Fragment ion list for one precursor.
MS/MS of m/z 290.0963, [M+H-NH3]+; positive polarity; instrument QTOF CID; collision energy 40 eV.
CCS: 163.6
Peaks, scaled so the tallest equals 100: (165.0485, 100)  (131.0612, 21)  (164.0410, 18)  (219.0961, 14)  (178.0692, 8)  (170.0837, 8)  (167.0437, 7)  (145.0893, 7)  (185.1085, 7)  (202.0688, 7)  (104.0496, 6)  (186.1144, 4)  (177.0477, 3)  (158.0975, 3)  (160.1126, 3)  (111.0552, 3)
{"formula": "C14H18N4O2S", "smiles": "Cc1cc(C)c(C#N)c(SC(C(=O)NC(N)=O)C(C)C)n1"}
